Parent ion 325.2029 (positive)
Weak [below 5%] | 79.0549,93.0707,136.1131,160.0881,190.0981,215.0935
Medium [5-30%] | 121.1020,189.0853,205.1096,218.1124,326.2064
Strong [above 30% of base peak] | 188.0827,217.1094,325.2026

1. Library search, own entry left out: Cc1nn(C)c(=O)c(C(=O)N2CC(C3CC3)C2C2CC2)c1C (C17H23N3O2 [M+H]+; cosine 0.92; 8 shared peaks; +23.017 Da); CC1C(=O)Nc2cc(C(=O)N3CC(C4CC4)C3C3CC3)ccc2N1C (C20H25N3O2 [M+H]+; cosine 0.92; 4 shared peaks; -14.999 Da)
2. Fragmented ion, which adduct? [M+H]+
3. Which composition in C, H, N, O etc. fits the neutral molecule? C19H24N4O
4. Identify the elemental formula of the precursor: C19H25N4O+
5. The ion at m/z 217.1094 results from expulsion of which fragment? C8H12
6. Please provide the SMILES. CCn1ncc2cc(C(=O)N3CC4(CCC4)C3C3CC3)c(C)nc21
7. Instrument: Bruker timsTOF Pro 2
8. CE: 20 eV
9. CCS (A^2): 184.1
